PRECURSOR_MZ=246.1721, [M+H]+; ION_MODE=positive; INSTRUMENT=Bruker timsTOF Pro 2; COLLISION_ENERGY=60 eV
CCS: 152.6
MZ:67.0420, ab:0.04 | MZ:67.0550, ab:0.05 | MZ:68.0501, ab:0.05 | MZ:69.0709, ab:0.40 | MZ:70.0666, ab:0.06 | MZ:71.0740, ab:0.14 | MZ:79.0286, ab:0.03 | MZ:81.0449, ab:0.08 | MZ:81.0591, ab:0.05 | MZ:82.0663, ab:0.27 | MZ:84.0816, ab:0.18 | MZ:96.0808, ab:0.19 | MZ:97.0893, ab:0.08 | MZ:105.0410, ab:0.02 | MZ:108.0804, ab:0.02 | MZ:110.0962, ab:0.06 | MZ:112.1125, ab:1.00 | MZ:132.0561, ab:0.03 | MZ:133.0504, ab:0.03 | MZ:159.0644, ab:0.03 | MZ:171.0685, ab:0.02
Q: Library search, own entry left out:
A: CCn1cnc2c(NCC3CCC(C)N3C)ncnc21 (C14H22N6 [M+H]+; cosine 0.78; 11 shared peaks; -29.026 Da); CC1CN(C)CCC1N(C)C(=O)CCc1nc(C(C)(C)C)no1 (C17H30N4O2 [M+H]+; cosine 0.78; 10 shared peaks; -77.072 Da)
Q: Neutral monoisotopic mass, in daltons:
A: 245.1640
Q: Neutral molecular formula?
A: C13H19N5
Q: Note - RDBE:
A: 7
Q: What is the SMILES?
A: CC1CC(N(C)c2nccc(C#N)n2)CCN1C
Q: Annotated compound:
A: 2-[(1,2-dimethylpiperidin-4-yl)(methyl)amino]pyrimidine-4-carbonitrile
